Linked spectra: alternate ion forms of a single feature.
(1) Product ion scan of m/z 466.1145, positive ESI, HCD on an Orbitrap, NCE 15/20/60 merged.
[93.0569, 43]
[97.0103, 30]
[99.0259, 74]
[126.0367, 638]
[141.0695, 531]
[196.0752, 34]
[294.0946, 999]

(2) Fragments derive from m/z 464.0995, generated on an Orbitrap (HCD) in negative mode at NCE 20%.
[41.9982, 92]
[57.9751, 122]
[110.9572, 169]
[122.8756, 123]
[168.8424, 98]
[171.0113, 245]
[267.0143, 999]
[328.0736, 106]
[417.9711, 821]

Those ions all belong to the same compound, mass 465.1072 from 466.1145 as [M+H]+, 465.1068 from 464.0995 as [M-H]-.
1. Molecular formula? C25H23NO4S2
2. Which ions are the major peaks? from the [M+H]+ precursor, 294.0946 C18H16NOS+; 196.0752 C13H10NO+; 141.0695 C11H9+; 126.0367 C6H8NS+; 99.0259 C5H7S+
3. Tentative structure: COc1ccc(S(=O)(=O)C(CNC(=O)Cc2cccc3ccccc23)c2cccs2)cc1
